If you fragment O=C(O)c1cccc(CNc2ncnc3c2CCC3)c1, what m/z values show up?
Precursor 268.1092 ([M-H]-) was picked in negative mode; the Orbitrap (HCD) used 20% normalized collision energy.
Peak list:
132.056:5[C7H6N3-] 133.064:44[C7H7N3-] 134.072:6[C7H8N3-] 165.053:7 224.119:92[C14H14N3-] 256.109:2[C14H14N3O2-] 268.108:100[C15H14N3O2-]
